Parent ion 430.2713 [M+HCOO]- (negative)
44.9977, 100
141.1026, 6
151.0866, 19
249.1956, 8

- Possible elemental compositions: C23H35N3O2 (+0.4 ppm), C18H38F3N3S (-2.0 ppm), C20H36FN3O3 (-2.5 ppm), C13H36FN9OS (-4.3 ppm); 14 CHNOPSFCl formulas within 5 ppm
- Formula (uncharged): C23H35N3O2
- SMILES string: Cc1[nH]c(C(=O)N2CCC(CC(=O)NCCC3=CCCCC3)CC2)c(C)c1C
- Which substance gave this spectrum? N-[2-(CYCLOHEX-1-EN-1-YL)ETHYL]-2-[1-(3,4,5-TRIMETHYL-1H-PYRROLE-2-CARBONYL)PIPERIDIN-4-YL]ACETAMIDE
- Instrument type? Orbitrap ID-X
- CE: 60% (normalized)
